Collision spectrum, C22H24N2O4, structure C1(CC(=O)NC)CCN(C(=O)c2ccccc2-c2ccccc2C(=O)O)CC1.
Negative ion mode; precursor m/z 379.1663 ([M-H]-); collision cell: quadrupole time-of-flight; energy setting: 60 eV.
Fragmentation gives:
DOMINANT: 155.1189 [C8H15N2O-]
INTERMEDIATE: 72.0461 [C3H6NO-], 124.0755 [C7H10NO-], 126.0904 [C7H12NO-], 153.0700 [C12H9-], 153.1019 [C8H13N2O-], 179.0509
MINOR: 96.0816 [C6H10N-], 153.0765 [C8H11NO2-], 256.1146
CCS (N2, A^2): 186.5
